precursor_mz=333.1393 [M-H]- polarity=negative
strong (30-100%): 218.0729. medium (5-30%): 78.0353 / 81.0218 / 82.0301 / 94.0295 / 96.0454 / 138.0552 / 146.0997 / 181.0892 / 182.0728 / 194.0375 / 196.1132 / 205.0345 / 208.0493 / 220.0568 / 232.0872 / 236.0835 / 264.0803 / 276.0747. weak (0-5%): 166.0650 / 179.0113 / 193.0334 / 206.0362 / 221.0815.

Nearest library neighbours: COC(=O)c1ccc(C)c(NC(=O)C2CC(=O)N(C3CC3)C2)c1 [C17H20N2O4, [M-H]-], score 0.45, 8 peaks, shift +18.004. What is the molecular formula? C18H23ClN2O2. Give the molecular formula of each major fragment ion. 220.0568 C12H11ClNO-, 82.0301 C4H4NO-, 78.0353 C5H4N-. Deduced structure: CCc1ccc(Cl)c(CC)c1NC(=O)C1CC(=O)N(C2CC2)C1. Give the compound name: N-(3-chloro-2,6-diethylphenyl)-1-cyclopropyl-5-oxopyrrolidine-3-carboxamide. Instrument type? Bruker timsTOF Pro 2. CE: 60 eV. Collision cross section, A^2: 192.2.
